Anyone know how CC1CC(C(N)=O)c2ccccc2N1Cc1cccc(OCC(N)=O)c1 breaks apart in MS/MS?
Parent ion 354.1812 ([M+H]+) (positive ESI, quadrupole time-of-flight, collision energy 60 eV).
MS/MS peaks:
- +++ [above 30% of base peak]: 107.050 [C7H7O+]
- ++ [5-30%]: 77.039 [C6H5+], 79.055 [C6H7+], 130.065 [C9H8N+], 143.073 [C10H9N+], 144.081 [C10H10N+], 146.097 [C10H12N+], 158.097 [C11H12N+], 164.071 [C9H10NO2+], 222.128 [C16H16N+], 250.123 [C17H16NO+]
- + [below 5%]: 91.055 [C7H7+]
Ion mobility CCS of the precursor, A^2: 178.1
